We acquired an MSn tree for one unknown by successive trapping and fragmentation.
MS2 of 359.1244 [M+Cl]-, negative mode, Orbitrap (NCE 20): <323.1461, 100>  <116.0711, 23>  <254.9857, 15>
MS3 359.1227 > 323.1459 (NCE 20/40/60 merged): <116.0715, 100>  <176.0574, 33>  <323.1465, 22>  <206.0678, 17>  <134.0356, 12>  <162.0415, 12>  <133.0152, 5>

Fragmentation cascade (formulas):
C13H20ClN6O4- -(ClH)-> C13H19N6O4-
Question: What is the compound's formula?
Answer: C13H20N6O4
Question: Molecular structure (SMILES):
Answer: CC(C)C(N)C(=O)OCCOCn1cnc2c(=O)nc(N)[nH]c21
Question: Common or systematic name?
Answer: Valacyclovir
